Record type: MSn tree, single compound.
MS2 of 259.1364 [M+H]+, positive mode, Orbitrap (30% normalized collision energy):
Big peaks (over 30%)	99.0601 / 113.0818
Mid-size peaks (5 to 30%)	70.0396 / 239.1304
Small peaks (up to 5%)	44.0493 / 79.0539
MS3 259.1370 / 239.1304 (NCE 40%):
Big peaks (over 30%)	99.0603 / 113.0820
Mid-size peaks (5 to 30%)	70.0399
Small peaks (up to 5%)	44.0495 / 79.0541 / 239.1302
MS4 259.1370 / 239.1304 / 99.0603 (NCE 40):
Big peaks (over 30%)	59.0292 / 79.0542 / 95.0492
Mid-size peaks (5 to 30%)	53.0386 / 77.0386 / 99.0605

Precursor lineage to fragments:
C11H17F2N4O+, minus FH gives C11H16FN4O+, minus C5H8N4O gives C6H8F+
Question: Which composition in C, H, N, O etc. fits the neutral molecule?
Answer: C11H16F2N4O
Question: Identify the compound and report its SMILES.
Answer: CN(Cc1ncn[nH]1)C(=O)C1CCC(F)(F)CC1
Question: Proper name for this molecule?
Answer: 4,4-difluoro-N-methyl-N-[(4H-1,2,4-triazol-3-yl)methyl]cyclohexane-1-carboxamide
